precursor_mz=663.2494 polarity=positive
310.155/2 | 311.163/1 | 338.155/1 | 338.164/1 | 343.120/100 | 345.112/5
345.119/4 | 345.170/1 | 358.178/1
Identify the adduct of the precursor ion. [2M+Na]+. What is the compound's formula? C15H20N4O2S. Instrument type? Bruker timsTOF Pro 2. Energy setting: 40 eV. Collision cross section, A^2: 253.4.
